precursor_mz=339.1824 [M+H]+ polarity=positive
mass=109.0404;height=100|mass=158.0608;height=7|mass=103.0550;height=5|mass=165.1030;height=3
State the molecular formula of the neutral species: C19H22N4O2. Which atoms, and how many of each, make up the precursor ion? C19H23N4O2+. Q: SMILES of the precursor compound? Cc1nn(C(C)(C)C)cc1C(=O)NCc1ncc(-c2ccccc2)o1. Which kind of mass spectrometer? Bruker timsTOF Pro 2. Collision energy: 40 eV. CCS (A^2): 195.4.
